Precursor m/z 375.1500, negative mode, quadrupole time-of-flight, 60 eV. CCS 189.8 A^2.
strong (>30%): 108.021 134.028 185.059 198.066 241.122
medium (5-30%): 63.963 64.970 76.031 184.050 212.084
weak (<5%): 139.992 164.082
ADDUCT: [M-H]-
FORMULA: C18H24N4O3S
GROUPS: amide, sulfonamide, benzene ring, pyrrolidine, pyrazole
SMILES: CCC(C)n1nccc1NC(=O)c1cccc(S(=O)(=O)N2CCCC2)c1
